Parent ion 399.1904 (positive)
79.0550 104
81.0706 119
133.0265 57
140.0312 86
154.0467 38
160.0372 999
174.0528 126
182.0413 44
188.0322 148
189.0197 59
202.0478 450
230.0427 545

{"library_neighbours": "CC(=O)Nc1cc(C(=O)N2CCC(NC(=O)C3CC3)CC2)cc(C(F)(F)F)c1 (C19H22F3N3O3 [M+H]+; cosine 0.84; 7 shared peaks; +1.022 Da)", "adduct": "[M+H]+", "neutral_mass": "398.1817", "candidate_formulas": "C20H25F3N2O3 (+3.5 ppm), C14H31ClN6O3S (-9.0 ppm), C22H26F4O2 (-9.5 ppm); 97 CHNOPSFCl formulas within 10 ppm", "formula": "C20H25F3N2O3", "fragments": "230.0427 C10H7F3NO2+; 202.0478 C9H7F3NO+; 160.0372 C7H5F3N+", "smiles": "CC(=O)Nc1cc(C(=O)N2CC(C)(C)OC3(CCCC3)C2)cc(C(F)(F)F)c1", "instrument": "Bruker timsTOF Pro 2", "collision_energy": "60 eV", "ccs": "195.3"}
